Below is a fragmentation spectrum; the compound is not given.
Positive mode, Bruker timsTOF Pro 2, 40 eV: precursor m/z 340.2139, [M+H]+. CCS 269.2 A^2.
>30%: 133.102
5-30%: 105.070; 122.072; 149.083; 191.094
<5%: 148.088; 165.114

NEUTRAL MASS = 339.2059
PRECURSOR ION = C19H26N5O+
FRAGMENTS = 191.094 C9H11N4O+, 165.114 C8H13N4+, 149.083 C7H9N4+, 148.088 C8H10N3+, 133.102 C10H13+, 122.072 C6H8N3+, 105.070 C8H9+
FORMULA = C19H25N5O
RDBE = 10
GROUPS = aniline nitrogen, urea, benzene ring, piperazine, pyrimidine
SMILES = Cc1cc(C)c(CNC(=O)N2CCN(c3ncccn3)CC2)c(C)c1
